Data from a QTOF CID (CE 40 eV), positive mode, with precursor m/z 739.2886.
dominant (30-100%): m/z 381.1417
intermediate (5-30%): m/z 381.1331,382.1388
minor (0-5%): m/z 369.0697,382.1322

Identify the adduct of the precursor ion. [2M+Na]+
Determine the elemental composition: C17H21F3N2O3
